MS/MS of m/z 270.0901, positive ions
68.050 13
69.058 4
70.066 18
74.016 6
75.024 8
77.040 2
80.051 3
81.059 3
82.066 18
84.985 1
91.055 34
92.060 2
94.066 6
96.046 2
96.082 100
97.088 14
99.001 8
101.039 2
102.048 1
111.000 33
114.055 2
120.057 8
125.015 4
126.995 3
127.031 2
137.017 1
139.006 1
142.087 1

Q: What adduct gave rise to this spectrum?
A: [M+H]+
Q: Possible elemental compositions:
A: C6H16ClN7OS (+1.0 ppm), C13H16ClNO3 (+3.5 ppm), C12H16NO4P (+4.2 ppm), C11H12FN3O4 (+6.1 ppm), C8H17Cl2N5O (+6.7 ppm); 27 CHNOPSFCl formulas within 10 ppm
Q: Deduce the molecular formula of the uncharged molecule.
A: C13H16ClNO3
Q: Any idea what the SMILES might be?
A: O=C(O)C1CCCN1CCOc1ccc(Cl)cc1
Q: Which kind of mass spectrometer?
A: Bruker timsTOF Pro 2
Q: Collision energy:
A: 60 eV
